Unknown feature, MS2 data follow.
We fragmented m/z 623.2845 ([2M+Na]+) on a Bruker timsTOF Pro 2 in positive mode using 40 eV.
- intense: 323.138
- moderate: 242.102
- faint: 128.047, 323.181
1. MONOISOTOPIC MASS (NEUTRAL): 300.1474
2. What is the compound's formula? C17H20N2O3
3. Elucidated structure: O=C(CN(Cc1ccco1)c1ccccc1)N1CCOCC1
4. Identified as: 2-{[(furan-2-yl)methyl](phenyl)amino}-1-(morpholin-4-yl)ethan-1-one
